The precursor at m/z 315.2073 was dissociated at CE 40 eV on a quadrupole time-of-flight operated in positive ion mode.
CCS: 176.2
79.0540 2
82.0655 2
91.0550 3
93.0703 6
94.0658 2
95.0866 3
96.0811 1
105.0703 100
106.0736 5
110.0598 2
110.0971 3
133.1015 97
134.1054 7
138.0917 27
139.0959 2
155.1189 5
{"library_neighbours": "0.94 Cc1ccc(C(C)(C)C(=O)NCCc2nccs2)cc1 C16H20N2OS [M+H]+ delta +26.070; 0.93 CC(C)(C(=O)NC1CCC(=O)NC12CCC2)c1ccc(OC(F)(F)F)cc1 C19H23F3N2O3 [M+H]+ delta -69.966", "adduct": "[M+H]+", "formula": "C19H26N2O2", "smiles": "Cc1ccccc1C(C)(C)C(=O)NC1CCC(=O)NC12CCC2"}
